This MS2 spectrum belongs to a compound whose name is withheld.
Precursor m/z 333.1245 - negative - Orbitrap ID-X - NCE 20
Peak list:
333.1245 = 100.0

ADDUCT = [M-H]-
FORMULA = C20H18N2O3
SMILES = O=C(Nc1cccc(OCCOc2ccccc2)c1)c1cccnc1
